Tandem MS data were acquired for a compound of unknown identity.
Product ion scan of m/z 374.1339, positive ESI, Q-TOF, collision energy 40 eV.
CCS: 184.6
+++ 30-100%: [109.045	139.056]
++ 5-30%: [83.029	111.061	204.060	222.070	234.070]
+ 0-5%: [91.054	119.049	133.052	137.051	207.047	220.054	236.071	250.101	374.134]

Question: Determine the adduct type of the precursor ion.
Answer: [M+H]+
Question: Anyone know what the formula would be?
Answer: C19H20FN3O2S
Question: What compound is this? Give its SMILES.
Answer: CCn1c(SCc2cc(F)ccc2OC)nnc1-c1ccccc1OC
